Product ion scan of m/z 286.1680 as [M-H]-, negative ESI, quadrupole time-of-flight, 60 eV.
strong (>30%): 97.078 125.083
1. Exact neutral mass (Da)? 287.1746
2. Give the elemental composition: C15H21N5O
3. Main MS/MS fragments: 125.083 C5H9N4-
4. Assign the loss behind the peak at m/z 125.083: C10H11NO
5. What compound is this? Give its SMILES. CCc1ccc(NC(=O)Cn2nnnc2C(C)(C)C)cc1
